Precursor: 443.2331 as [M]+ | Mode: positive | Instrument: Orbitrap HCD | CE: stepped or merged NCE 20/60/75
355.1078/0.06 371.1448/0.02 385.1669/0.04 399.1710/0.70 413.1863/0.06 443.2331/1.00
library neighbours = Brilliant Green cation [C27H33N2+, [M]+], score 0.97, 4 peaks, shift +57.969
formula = C28H31N2O3+
fragments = 413.1863 C26H25N2O3+, 399.1710 C25H23N2O3+, 385.1669 C25H23NO3+
smiles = CCN(CC)c1ccc2c(-c3ccccc3C(=O)O)c3ccc(=[N+](CC)CC)cc-3oc2c1
name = Rhodamine B cation
